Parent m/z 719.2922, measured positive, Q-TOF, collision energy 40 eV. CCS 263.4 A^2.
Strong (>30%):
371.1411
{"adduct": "[2M+Na]+", "formula": "C18H24N2O3S"}
